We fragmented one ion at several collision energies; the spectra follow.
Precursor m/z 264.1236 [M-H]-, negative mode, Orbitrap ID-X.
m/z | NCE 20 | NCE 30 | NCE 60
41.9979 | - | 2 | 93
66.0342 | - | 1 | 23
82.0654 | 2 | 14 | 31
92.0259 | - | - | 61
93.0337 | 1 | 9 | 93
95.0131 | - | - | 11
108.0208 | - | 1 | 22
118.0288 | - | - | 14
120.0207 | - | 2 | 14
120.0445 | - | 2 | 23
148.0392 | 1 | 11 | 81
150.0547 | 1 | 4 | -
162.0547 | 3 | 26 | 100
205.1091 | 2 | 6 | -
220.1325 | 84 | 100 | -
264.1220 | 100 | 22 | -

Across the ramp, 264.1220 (C14H18NO4-) is the base peak at the low end and 162.0547 (C9H8NO2-) at the high end.
1. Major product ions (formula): 220.1325 C13H18NO2-; 162.0547 C9H8NO2-; 148.0392 C8H6NO2-; 120.0445 C7H6NO-; 120.0207 C7H4O2-; 118.0288 C7H4NO-; 95.0131 C5H3O2-; 93.0337 C6H5O-
2. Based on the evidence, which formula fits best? C14H19NO4
3. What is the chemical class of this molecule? Organic acids and derivatives > Carboxylic acids and derivatives > Amino acids, peptides, and analogues
4. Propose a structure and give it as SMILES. COc1ccc(C(=O)NC(CC(C)C)C(=O)O)cc1
